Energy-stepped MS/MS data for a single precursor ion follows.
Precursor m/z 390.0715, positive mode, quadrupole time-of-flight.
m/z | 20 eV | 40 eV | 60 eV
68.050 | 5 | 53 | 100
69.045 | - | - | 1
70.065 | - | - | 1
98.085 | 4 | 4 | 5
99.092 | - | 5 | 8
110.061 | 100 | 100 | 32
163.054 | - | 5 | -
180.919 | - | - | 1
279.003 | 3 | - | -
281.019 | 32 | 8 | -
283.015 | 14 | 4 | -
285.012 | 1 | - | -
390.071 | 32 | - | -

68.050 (C4H6N+) becomes the base peak at high energy, while 110.061 (C6H8NO+) holds that role at low energy.
Give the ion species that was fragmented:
[M+H]+
Q: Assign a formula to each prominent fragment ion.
281.019 C9H14ClN2O2S2+, 110.061 C6H8NO+, 68.050 C4H6N+
Empirical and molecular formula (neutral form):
C15H20ClN3O3S2
Enter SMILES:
Cc1noc(C)c1CN1CCCN(S(=O)(=O)c2ccc(Cl)s2)CC1
